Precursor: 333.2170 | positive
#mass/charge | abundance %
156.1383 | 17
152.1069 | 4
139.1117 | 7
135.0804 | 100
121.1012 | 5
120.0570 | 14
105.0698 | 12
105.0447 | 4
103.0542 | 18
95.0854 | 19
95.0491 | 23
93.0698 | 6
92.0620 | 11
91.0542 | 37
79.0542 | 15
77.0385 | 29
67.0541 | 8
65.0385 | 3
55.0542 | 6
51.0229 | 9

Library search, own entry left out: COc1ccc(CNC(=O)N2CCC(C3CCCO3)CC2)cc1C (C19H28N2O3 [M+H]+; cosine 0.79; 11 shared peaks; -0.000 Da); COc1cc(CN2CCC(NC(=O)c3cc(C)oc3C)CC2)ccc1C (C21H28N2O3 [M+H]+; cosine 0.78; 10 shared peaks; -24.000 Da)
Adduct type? [M+H]+
What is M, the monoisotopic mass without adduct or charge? 332.2100
Which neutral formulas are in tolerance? C17H30F2N2S (-0.2 ppm), C19H28N2O3 (-0.8 ppm), C19H31ClF2 (+4.5 ppm); 10 CHNOPSFCl formulas within 5 ppm
Which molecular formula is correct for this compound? C19H28N2O3
Which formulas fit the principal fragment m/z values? 135.0804 C9H11O+; 95.0854 C7H11+; 95.0491 C6H7O+; 91.0542 C7H7+; 77.0385 C6H5+
Any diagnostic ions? 91.0542 = benzyl/tropylium; 77.0385 = phenyl
Resolved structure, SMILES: COc1cc(CNC(=O)NC2CCCC23CCOCC3)ccc1C
Instrument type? Orbitrap ID-X, MSn scans merged into one pseudo-MS2
Energy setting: stepped or merged NCE 20/30/40/60
